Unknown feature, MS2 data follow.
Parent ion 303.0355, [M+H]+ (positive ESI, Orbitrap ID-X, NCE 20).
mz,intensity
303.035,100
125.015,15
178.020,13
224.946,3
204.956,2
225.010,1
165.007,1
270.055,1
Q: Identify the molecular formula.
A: C15H11ClN2OS
Q: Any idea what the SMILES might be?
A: O=c1c2ccccc2[nH]c(=S)n1Cc1ccccc1Cl
